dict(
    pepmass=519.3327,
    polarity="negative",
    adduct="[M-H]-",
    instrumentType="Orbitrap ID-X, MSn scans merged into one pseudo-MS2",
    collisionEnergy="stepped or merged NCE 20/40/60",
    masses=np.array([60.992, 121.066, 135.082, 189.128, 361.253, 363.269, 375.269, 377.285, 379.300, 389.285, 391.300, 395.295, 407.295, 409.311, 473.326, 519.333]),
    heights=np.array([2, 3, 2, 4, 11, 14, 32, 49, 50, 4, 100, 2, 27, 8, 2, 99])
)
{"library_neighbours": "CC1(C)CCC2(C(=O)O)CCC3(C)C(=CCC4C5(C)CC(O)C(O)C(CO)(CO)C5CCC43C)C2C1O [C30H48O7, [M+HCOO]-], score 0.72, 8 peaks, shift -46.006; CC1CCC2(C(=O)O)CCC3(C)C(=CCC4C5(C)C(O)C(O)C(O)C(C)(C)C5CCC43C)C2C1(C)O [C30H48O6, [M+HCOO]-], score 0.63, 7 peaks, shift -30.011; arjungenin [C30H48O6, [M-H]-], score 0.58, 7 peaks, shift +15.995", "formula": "C30H48O7", "class": "Lipids and lipid-like molecules > Prenol lipids", "np_class": "Terpenoids > Triterpenoids", "smiles": "CC1(C)CCC2(C(=O)O)C(O)CC3(C)C(=CCC4C5(C)CC(O)C(O)C(CO)(CO)C5CCC43C)C2C1", "name": "Platicodigenin", "reported_from": "Platycodon grandiflorus"}
